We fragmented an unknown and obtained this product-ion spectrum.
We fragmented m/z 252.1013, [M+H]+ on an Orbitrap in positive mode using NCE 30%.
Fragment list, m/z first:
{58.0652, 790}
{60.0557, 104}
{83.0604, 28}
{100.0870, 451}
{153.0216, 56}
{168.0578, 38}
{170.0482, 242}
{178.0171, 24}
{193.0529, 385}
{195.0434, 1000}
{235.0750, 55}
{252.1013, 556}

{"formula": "C11H14ClN5", "smiles": "CC1(C)N=C(N)N=C(N)N1c1ccc(Cl)cc1", "name": "Cycloguanil"}
